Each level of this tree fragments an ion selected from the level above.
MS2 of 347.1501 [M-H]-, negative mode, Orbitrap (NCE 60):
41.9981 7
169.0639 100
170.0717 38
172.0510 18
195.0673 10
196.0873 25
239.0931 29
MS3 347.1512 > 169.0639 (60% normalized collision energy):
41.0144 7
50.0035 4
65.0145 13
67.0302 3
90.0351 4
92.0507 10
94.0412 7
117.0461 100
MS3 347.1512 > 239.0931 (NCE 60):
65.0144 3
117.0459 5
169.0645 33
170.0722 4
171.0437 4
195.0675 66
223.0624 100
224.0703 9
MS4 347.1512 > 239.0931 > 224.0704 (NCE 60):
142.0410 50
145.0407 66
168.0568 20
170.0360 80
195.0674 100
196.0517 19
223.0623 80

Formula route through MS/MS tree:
C20H19N4O2- -(C10H12NO2)-> C10H7N3-
C20H19N4O2- -(C7H8O)-> C13H11N4O- -(CH3)-> C12H8N4O-
1. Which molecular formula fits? C20H20N4O2
2. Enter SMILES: CC(NC(=O)c1ccc(Nc2ncccn2)cc1)C(O)c1ccccc1
